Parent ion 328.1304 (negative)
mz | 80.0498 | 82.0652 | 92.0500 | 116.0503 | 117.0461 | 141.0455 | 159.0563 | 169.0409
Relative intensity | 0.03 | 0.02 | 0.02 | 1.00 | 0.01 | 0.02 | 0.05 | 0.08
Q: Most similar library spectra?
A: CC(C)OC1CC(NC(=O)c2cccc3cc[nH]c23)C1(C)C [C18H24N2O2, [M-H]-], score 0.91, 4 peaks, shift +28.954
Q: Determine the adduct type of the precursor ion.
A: [M-H]-
Q: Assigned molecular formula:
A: C17H19N3O4
Q: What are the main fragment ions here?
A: 169.0409 C10H5N2O-, 80.0498 C5H6N-
Q: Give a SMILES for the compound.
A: COCC1(C(=O)O)CCCN1C(=O)c1ccnn1-c1ccccc1
Q: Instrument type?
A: Bruker timsTOF Pro 2
Q: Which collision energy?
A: 60 eV
Q: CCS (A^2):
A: 186.6
